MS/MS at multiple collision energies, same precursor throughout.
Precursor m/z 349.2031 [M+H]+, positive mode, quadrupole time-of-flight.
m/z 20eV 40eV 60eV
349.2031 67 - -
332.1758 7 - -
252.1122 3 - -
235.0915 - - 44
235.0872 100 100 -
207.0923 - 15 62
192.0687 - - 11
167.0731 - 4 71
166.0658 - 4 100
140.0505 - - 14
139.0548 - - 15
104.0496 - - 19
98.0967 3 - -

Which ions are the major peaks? 235.0872 C15H11N2O+, 207.0923 C14H11N2+, 192.0687 C13H8N2+, 104.0496 C7H6N+. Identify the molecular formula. C21H24N4O. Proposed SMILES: C1CCC(N)C(C)N1C(=O)c1ccc2c(c1)nc(C)n2-c1ccccc1.
